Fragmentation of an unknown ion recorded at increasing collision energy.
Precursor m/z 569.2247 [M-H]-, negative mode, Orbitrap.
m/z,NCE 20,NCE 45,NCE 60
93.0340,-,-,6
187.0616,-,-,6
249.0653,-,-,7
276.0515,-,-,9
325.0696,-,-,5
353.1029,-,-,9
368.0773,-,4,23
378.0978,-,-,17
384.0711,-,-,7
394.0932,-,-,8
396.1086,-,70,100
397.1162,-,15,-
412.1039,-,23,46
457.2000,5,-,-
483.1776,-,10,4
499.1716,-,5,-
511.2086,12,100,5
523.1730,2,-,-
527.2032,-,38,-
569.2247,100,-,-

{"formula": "C29H30N8O5", "smiles": "C(C)n1c(-c2nonc2N)nc2cnc(Oc3cccc(NC(=O)c4ccc(OCCN5CCOCC5)cc4)c3)cc21"}
